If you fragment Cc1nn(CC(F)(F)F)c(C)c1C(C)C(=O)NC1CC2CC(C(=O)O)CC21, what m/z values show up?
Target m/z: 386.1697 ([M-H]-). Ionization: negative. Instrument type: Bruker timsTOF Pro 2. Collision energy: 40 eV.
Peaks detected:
intense: 192.115, 282.162, 326.153 | moderate: 121.077, 124.057, 136.077, 147.056, 149.072, 161.072, 165.083, 213.140, 254.112, 302.167, 308.142 | faint: 91.056, 148.064, 154.087, 189.067, 234.124, 239.119
CCS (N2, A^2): 185.6
